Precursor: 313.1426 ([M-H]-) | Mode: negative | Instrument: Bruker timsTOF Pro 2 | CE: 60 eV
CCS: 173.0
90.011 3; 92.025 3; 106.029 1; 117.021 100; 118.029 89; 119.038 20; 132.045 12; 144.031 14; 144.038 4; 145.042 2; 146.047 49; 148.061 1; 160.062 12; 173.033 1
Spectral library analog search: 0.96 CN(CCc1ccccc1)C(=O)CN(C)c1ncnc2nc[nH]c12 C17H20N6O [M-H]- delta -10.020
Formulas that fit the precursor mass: C15H18N6O2 (+2.4 ppm), C12H22ClF3N4 (+4.4 ppm), C16H27O2PS (+9.4 ppm); 41 CHNOPSFCl formulas within 10 ppm
From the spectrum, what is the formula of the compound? C15H18N6O2
Formula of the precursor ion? C15H17N6O2-
Write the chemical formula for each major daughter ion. 146.047 C6H4N5-; 118.029 C7H4NO-; 117.021 C5HN4-
Candidate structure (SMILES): Cc1occc1CN(C)C(=O)CN(C)c1ncnc2nc[nH]c12
Which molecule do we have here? N-methyl-2-[methyl(7H-purin-6-yl)amino]-N-[(2-methylfuran-3-yl)methyl]acetamide
